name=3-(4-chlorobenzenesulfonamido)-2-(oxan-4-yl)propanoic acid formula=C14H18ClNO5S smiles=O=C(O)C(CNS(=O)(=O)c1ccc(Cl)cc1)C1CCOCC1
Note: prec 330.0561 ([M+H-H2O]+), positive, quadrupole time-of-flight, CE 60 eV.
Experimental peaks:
111.000 100 C6H4Cl+
75.023 10 C6H3+
139.007 9
74.015 5 C6H2+
82.065 3 C5H8N+
